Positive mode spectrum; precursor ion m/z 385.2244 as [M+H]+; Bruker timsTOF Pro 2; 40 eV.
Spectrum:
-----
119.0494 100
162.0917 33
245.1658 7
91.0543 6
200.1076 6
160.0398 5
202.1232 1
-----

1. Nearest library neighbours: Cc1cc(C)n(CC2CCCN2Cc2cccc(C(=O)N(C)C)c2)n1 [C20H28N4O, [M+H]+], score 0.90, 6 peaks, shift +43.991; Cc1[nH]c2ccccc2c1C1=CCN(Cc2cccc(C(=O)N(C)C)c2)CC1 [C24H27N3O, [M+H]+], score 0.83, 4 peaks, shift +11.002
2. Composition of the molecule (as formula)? C21H28N4O3
3. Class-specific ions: 91.0543 = benzyl/tropylium
4. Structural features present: amide; tertiary amine; benzene ring; piperidine
5. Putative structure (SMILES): CN(C)Cc1cccc(C(=O)N2CCCCC2c2nnc(C3CCCO3)o2)c1
6. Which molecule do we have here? dimethyl({[3-(2-{5-[(2R)-oxolan-2-yl]-1,3,4-oxadiazol-2-yl}piperidine-1-carbonyl)phenyl]methyl})amine
